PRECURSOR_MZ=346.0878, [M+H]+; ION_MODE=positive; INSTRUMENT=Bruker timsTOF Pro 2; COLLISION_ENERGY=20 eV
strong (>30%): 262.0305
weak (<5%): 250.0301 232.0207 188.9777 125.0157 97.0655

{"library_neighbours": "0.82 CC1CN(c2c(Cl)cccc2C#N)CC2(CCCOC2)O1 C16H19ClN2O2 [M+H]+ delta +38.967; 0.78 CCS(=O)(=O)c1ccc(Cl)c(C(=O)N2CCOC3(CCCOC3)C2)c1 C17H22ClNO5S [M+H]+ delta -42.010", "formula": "C15H20ClNO4S", "fragments": "262.0305 C10H13ClNO3S+; 250.0301 C9H13ClNO3S+; 188.9777 C7H6ClO2S+; 97.0655 C6H9O+", "groups": "sulfonamide, benzene ring, morpholine, aryl chloride", "smiles": "Cc1cccc(Cl)c1S(=O)(=O)N1CCOC2(CCCOC2)C1", "name": "4-(2-chloro-6-methylbenzenesulfonyl)-1,8-dioxa-4-azaspiro[5.5]undecane"}
